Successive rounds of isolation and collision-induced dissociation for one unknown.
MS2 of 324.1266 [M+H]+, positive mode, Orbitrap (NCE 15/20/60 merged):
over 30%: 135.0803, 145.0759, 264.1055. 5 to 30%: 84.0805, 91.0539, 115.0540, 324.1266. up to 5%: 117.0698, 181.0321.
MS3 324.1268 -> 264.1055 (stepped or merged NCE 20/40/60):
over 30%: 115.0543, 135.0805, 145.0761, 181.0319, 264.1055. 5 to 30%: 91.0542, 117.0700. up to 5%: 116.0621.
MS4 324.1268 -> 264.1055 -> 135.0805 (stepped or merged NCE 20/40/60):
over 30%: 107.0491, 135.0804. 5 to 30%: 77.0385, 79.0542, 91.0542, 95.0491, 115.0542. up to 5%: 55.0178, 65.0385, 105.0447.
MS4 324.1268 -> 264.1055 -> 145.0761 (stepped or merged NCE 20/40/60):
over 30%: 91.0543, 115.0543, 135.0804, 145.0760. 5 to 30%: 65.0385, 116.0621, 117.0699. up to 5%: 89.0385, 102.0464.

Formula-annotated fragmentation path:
C16H22NO4S+ -(C2H4O2)-> C14H18NO2S+
{"formula": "C16H21NO4S", "smiles": "O=C(O)CC1CCCCN1S(=O)(=O)c1ccc2c(c1)CCC2"}
